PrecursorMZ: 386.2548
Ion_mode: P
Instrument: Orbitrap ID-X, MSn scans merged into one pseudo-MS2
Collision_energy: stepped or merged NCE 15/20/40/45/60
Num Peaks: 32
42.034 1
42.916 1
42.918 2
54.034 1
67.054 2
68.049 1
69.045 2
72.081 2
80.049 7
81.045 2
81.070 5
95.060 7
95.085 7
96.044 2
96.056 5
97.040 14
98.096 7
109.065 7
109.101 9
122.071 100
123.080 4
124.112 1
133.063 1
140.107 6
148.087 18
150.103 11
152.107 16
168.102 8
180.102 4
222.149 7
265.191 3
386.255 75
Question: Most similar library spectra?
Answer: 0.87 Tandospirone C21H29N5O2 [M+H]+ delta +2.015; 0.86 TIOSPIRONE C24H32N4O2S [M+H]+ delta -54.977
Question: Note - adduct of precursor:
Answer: [M+H]+
Question: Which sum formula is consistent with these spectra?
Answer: C21H31N5O2
Question: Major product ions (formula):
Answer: 152.107 C9H14NO+; 148.087 C8H10N3+; 122.071 C6H8N3+
Question: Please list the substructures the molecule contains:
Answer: imide; tertiary amine; piperazine; pyrimidine
Question: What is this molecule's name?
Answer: buspirone
Question: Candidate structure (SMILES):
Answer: N1(CCCCN2C(=O)CC3(CCCC3)CC2=O)CCN(c2ncccn2)CC1
